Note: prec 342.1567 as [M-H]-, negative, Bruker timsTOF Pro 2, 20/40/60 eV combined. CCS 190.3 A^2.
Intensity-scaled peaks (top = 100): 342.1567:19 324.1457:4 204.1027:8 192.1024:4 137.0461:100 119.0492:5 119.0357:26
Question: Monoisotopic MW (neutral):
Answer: 343.1644
Question: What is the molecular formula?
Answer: C17H21N5O3
Question: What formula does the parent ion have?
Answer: C17H20N5O3-
Question: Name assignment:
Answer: 3-[(3-aminopyrazin-2-yl)formamido]-2-[(4-ethoxyphenyl)methyl]propanamide
Question: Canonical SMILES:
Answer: CCOc1ccc(CC(CNC(=O)c2nccnc2N)C(N)=O)cc1
